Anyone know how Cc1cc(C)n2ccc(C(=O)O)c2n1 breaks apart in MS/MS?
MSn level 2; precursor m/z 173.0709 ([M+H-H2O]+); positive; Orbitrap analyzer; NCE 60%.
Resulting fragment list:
- M (5-30%): 51.023 63.023 64.018 65.038 78.033 104.049 106.052 116.049 117.044 118.065 130.052 143.060 145.076 173.071
- S (above 30% of base peak): 77.038 90.033 91.054 95.049 105.044 117.057
